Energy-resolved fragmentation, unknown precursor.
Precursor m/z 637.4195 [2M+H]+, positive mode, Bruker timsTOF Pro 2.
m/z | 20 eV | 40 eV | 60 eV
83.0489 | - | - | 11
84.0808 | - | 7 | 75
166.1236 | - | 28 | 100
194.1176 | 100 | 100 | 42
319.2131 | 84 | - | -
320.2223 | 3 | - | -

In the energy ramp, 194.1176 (C11H16NO2+) starts as the base peak and 166.1236 (C10H16NO+) ends as it.
{"fragments": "319.2131 C17H27N4O2+, 194.1176 C11H16NO2+, 166.1236 C10H16NO+, 84.0808 C5H10N+, 83.0489 C5H7O+", "formula": "C17H26N4O2", "smiles": "CCCc1cc(NC(=O)C2CCCCN2C(=O)C2CC2C)n[nH]1"}
